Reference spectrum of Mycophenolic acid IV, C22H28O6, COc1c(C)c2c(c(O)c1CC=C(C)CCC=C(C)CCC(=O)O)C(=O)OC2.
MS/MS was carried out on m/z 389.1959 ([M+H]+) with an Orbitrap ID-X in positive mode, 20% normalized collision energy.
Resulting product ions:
major (above 30% of base peak): 207.065 [C11H11O4+], 247.097 [C14H15O4+], 371.185 [C22H27O5+]
moderate (5-30%): 159.117 [C12H15+], 165.128 [C11H17O+], 177.128 [C12H17O+], 343.191 [C21H27O4+], 353.175 [C22H25O4+]
minor (below 5%): 109.065 [C7H9O+], 123.117 [C9H15+], 195.066 [C10H11O4+], 221.081, 389.198 [C22H29O6+]
